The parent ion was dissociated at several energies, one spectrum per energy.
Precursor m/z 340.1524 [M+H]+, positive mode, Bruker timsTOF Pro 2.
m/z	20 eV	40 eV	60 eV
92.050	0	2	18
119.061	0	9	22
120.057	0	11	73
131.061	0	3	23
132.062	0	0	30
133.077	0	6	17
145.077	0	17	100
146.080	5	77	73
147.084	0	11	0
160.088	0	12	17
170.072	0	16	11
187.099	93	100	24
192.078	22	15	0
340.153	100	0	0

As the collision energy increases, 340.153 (C16H18N7O2+) gives way to 145.077 (C9H9N2+) as the dominant ion.
Give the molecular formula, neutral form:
C16H17N7O2
Best-matching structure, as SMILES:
Cc1cc2c(N3CC(Nc4ncc([N+](=O)[O-])cc4C)C3)nccn2n1
Chemical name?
3-methyl-N-(1-{2-methylpyrazolo[1,5-a]pyrazin-4-yl}azetidin-3-yl)-5-nitropyridin-2-amine
